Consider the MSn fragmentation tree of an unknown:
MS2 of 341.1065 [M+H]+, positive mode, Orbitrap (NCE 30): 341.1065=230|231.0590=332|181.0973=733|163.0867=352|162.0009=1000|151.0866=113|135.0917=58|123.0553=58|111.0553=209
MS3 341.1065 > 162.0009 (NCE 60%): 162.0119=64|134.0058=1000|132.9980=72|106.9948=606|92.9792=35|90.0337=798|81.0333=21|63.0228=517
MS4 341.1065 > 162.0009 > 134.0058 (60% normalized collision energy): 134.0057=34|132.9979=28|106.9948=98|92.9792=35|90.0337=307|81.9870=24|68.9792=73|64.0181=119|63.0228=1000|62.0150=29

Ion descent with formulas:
C17H17N4O2S+ -(C9H13N3O)-> C8H4NOS+ -(CO)-> C7H4NS+
- What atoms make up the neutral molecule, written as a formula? C17H16N4O2S
- Candidate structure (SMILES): Cc1ccc(=O)n(CC2CN(C(=O)c3ccc4ncsc4c3)C2)n1
